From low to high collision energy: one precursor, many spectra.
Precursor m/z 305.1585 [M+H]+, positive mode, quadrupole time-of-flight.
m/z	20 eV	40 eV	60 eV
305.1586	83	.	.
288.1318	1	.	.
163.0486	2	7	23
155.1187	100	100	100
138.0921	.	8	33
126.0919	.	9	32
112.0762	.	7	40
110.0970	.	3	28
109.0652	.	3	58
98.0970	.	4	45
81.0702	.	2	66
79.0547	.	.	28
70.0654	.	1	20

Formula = C13H19F3N4O
Name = 6-methyl-1-{[1-(2,2,2-trifluoroethyl)-1H-imidazol-2-yl]methyl}piperidine-3-carboxamide
Smiles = CC1CCC(C(N)=O)CN1Cc1nccn1CC(F)(F)F
